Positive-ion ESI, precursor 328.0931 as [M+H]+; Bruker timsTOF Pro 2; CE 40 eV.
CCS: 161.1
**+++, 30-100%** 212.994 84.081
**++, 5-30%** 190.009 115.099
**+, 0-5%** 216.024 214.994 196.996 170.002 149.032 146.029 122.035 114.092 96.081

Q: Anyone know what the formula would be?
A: C11H16F3N3O3S
Q: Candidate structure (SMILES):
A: Cn1cc(S(=O)(=O)N2CCOC(C)(C)C2)c(C(F)(F)F)n1
